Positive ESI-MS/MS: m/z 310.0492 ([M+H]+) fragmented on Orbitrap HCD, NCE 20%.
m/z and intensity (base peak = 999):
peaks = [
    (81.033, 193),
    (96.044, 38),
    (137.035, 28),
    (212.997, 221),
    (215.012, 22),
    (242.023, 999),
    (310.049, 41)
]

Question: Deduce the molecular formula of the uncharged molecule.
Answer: C12H11N3O5S
Question: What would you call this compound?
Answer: N-[(FURAN-2-YL)METHYL]-5-(5-METHYL-1,3,4-OXADIAZOL-2-YL)FURAN-2-SULFONAMIDE
Question: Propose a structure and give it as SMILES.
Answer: Cc1nnc(-c2ccc(S(=O)(=O)NCc3ccco3)o2)o1
